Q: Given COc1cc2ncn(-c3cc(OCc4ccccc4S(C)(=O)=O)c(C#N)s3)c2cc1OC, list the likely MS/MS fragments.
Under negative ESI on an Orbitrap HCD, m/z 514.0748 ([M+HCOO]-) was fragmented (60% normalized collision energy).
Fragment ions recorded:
strong (>30%): 44.998 284.013
medium (5-30%): 105.975 256.018 269.997 285.020
weak (<5%): 161.035 162.043 177.066
